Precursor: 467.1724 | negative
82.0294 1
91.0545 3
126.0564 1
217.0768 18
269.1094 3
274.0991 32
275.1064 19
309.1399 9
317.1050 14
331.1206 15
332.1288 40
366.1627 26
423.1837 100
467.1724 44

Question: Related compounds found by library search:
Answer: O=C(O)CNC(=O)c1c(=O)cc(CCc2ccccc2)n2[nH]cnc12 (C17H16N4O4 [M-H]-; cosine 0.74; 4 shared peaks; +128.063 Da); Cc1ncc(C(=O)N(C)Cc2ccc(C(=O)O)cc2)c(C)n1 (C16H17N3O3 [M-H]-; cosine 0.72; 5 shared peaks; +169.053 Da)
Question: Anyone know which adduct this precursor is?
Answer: [M-H]-
Question: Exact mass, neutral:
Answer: 468.1798
Question: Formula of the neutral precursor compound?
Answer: C27H24N4O4
Question: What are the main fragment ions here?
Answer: 423.1837 C26H23N4O2-; 331.1206 C19H15N4O2-; 317.1050 C18H13N4O2-; 274.0991 C17H12N3O-
Question: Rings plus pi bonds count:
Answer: 18
Question: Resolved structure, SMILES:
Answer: Cn1cc(C=C2CN(Cc3ccccc3)Cc3c2nc2ccccc2c3C(=O)O)c(=O)n(C)c1=O
Question: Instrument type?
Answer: Bruker timsTOF Pro 2
Question: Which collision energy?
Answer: stepped 20/40/60 eV
Question: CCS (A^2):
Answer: 218.8
